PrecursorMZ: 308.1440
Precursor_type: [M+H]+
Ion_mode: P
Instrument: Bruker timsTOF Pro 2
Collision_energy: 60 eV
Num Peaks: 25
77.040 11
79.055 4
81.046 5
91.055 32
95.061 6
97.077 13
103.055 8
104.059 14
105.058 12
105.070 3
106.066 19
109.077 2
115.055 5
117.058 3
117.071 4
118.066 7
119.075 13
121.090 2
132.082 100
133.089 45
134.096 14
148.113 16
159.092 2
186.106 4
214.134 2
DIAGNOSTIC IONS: 91.055 = benzyl/tropylium, 77.040 = phenyl
FORMULA: C15H21N3O2S
SMILES: n1cc(C)c(S(=O)(=O)N(C)c2cccc(C(C)C)c2)n1C
